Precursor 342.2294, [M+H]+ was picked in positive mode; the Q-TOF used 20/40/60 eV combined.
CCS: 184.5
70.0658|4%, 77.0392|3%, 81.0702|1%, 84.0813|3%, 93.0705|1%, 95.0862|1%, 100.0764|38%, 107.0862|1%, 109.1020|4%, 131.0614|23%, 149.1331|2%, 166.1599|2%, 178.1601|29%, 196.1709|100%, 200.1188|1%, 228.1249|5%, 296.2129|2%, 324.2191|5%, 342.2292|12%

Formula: C19H27N5O
Neutral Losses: H2O (water) to 324.2191
Smiles: CC1(O)CCCCC1C1CCCN1Cc1nnnn1-c1ccccc1
